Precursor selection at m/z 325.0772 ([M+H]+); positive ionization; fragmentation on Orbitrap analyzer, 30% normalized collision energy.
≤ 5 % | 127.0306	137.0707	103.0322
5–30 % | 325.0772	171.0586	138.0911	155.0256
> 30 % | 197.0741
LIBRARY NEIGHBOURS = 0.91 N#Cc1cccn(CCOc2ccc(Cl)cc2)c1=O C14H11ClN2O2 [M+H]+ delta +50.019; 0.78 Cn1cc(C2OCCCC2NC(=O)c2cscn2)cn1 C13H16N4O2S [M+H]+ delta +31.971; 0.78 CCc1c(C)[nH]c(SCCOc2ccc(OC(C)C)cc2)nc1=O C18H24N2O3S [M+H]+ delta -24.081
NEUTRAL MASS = 324.0699
FORMULA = C15H17ClN2O2S
FRAGMENTS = 197.0741 C9H13N2OS+; 171.0586 C7H11N2OS+; 155.0256 C8H8ClO+
RDBE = 8
SMILES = c1(CCC)cc(=O)nc(SCCOc2ccc(Cl)cc2)[nH]1
